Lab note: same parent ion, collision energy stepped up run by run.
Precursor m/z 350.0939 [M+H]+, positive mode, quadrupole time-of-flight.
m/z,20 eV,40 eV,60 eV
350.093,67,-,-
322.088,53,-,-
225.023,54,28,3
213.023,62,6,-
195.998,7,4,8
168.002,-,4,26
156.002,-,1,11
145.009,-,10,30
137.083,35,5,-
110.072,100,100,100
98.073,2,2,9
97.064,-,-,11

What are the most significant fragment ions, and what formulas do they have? 110.072 C5H8N3+. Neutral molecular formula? C14H13ClFN7O. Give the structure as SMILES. Cn1ncnc1CCNC(=O)c1cn(-c2cccc(Cl)c2F)nn1.
